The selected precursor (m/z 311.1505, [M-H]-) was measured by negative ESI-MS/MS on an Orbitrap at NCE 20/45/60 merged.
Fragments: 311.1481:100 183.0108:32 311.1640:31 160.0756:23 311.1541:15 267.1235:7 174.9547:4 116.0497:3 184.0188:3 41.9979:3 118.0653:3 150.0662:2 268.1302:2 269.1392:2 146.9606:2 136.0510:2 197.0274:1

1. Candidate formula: C17H20N4O2
2. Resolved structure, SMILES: CC(=O)N1CCc2cc(C(=O)Nc3c(C)c(C)nn3C)ccc21
